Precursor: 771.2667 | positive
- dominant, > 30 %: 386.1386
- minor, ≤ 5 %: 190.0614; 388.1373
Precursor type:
[2M+H]+
Which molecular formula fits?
C19H20ClN5O2
Canonical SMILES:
O=C(CCn1nc2ccccn2c1=O)N1CCNCC1c1cccc(Cl)c1
MS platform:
Bruker timsTOF Pro 2
Energy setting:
20 eV
Collision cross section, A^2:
262.9
